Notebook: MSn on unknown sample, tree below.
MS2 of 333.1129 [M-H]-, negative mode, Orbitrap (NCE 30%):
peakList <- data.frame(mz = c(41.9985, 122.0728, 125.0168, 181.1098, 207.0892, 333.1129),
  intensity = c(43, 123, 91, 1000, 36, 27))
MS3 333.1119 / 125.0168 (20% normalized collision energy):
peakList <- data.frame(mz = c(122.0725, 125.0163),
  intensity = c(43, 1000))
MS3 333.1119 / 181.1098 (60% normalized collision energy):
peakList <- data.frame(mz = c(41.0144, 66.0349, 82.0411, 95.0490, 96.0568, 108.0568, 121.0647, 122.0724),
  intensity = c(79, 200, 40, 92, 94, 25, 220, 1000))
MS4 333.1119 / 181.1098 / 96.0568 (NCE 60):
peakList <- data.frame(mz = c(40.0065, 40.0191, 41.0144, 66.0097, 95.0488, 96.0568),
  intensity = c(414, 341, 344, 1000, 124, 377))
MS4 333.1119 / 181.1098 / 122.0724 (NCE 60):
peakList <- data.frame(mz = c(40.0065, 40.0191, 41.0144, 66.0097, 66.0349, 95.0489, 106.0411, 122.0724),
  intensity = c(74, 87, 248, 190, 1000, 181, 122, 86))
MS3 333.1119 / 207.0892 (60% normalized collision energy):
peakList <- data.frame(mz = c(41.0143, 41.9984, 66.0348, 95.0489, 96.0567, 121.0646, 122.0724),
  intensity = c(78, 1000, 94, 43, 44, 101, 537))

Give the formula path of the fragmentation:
C16H18ClN4O2-, minus C9H12N4O2 gives C7H6Cl-
C16H18ClN4O2-, minus C8H5ClO gives C8H13N4O-, minus C4H7NO gives C4H6N3-
C16H18ClN4O2-, minus C8H5ClO gives C8H13N4O-, minus C2H5NO gives C6H8N3-
C16H18ClN4O2-, minus C7H7Cl gives C9H11N4O2-
{"formula": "C16H19ClN4O2", "smiles": "Cc1nc(C2CCC(CNC(=O)Cc3ccccc3Cl)O2)n[nH]1"}
